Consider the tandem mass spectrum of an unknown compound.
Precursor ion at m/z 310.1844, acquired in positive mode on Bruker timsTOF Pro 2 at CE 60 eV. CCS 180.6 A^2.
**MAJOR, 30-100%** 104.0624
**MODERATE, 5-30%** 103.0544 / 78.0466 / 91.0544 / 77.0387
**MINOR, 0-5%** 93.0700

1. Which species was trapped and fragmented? [M+H]+
2. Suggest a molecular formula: C17H27NO2S
3. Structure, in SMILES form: CC1CCC(NCc2ccc(CS(C)(=O)=O)cc2)CC1C
